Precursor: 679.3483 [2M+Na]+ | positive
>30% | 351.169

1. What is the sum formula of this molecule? C19H24N2O3
2. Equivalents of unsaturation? 9
3. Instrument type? Bruker timsTOF Pro 2
4. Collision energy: 40 eV
5. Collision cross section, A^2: 265.6
